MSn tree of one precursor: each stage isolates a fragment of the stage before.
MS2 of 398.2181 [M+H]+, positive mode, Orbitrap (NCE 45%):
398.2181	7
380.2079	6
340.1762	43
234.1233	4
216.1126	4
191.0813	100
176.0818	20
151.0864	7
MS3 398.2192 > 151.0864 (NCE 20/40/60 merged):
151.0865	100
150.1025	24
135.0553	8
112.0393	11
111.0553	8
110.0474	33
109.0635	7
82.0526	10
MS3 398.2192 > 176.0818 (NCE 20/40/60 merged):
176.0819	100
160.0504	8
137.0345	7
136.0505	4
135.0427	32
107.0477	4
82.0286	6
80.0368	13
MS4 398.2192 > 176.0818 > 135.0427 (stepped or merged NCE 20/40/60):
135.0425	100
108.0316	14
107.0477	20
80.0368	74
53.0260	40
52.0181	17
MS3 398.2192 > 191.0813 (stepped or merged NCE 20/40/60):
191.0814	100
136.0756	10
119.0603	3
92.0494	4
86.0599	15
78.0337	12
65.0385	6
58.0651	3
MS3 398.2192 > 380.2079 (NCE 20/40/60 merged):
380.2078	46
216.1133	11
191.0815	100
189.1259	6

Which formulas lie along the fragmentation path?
C21H28N5O3+ -(C13H17N3O2)-> C8H11N2O+
C21H28N5O3+ -(C12H18N2O2)-> C9H10N3O+ -(C3H5)-> C6H5N3O+
C21H28N5O3+ -(C11H17N3O)-> C10H11N2O2+
C21H28N5O3+ -(H2O)-> C21H26N5O2+
1. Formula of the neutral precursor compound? C21H27N5O3
2. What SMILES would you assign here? n1cc(NC(=O)c2ccc(N3CCOCC3)nc2)ccc1N1CC(C)OC(C)C1
